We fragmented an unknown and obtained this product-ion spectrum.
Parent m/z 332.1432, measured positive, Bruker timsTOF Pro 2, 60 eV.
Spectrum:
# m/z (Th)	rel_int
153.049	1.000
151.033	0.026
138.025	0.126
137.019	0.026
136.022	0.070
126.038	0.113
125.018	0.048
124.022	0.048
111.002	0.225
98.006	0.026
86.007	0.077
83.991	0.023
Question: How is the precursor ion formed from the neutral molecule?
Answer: [M+H]+
Question: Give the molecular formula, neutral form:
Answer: C17H21N3O2S
Question: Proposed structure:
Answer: O=C(NCC(O)Cc1ccccc1)C1CCCN1c1nccs1
